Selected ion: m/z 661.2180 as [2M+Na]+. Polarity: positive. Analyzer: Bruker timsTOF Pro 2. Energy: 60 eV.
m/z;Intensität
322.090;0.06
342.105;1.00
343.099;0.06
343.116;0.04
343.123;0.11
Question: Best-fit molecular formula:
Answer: C16H15F2N3O2
